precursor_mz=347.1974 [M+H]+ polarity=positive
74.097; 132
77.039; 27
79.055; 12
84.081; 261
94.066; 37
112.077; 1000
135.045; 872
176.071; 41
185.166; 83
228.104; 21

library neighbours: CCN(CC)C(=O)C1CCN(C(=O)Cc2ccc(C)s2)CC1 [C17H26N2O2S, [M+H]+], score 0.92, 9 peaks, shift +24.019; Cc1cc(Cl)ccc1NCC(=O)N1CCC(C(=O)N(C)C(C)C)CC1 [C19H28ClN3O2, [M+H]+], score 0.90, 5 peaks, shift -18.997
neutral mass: 346.1893
candidate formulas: C20H22N6 (-1.4 ppm), C19H26N2O4 (+2.5 ppm), C17H28F2N2OS (+3.1 ppm), C16H30N2O4S (-7.2 ppm), C17H25F3N2O2 (+9.6 ppm); 39 CHNOPSFCl formulas within 10 ppm
formula: C19H26N2O4
fragments: 185.166 C10H21N2O+; 135.045 C8H7O2+; 112.077 C6H10NO+; 84.081 C5H10N+; 74.097 C4H12N+
diagnostic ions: 135.045 = methylenedioxybenzyl or methoxybenzoyl; 84.081 = tetrahydropyridinium (piperidine type); 77.039 = phenyl
smiles: CC(C)N(C)C(=O)C1CCN(C(=O)Cc2ccc3c(c2)OCO3)CC1
instrument: Bruker timsTOF Pro 2
collision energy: 40 eV
ccs: 185.1
